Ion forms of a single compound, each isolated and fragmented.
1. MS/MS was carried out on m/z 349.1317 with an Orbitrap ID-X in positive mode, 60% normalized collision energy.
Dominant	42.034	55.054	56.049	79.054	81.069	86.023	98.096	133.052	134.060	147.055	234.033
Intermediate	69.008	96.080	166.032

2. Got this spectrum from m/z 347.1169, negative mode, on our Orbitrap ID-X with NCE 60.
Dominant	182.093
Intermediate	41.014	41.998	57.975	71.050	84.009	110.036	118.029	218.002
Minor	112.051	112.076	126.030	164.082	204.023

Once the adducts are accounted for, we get 348.1244 from 349.1317 as [M+H]+; 348.1242 from 347.1169 as [M-H]-.
formula	C16H20N4O3S
fragments	from the [M+H]+ precursor, 234.033 C10H8N3O2S+; 98.096 C6H12N+; 81.069 C6H9+; 79.054 C6H7+; 56.049 C3H6N+
smiles	COc1ccc(-c2nnc(NC(=O)N3CC(O)C(C)(C)C3)s2)cc1
